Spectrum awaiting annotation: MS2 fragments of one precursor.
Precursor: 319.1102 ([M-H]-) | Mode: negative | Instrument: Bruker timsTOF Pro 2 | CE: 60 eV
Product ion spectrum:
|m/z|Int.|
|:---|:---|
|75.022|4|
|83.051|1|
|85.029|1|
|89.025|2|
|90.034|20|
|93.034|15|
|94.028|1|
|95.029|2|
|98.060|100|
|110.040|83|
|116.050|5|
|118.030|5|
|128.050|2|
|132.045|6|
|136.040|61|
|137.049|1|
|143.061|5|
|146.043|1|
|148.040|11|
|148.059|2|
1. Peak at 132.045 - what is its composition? C8H6NO-
2. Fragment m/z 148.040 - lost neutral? C8H10FNO2
3. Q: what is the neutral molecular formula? C16H17FN2O4
4. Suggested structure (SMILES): CN(C(=O)C1(C(=O)O)CC1)C1CCN(c2ccccc2F)C1=O
